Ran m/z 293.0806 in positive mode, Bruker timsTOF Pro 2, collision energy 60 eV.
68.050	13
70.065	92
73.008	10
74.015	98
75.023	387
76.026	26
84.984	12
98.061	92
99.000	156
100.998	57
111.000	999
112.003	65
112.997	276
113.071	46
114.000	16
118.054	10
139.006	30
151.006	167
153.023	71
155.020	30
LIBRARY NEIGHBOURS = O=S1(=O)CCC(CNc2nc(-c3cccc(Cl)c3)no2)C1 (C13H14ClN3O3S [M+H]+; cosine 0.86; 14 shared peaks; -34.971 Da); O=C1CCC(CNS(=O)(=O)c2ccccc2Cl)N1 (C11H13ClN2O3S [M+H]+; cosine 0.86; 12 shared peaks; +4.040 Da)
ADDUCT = [M+H]+
FORMULA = C13H13ClN4O2
FRAGMENTS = 153.023 C7H6ClN2+; 151.006 C7H4ClN2+; 113.071 C5H9N2O+; 111.000 C6H4Cl+; 98.061 C5H8NO+; 75.023 C6H3+; 74.015 C6H2+; 70.065 C4H8N+
SMILES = CN1CCC(Nc2nc(-c3ccc(Cl)cc3)no2)C1=O
